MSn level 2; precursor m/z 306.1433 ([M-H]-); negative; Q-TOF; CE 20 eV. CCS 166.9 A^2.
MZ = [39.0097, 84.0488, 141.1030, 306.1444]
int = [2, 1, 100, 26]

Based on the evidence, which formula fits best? C13H20F3N3O2
Q: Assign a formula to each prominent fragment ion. 141.1030 C7H13N2O-
What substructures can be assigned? amide; urea; trifluoromethyl
Structure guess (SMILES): CC(=O)N1CCCN(C(=O)NCC2(C(F)(F)F)CC2)CC1
Which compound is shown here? 4-acetyl-N-{[1-(trifluoromethyl)cyclopropyl]methyl}-1,4-diazepane-1-carboxamide
